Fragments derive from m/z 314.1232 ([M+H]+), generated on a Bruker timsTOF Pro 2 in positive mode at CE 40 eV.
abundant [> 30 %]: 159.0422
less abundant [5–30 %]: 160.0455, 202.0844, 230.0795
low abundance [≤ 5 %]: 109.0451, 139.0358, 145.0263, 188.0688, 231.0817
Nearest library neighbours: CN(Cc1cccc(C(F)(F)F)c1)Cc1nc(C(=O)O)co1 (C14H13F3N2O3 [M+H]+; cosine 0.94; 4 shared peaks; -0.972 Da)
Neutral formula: C13H14F3N5O
Structural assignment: Cc1nnnn1CC(=O)N(C)Cc1cccc(C(F)(F)F)c1
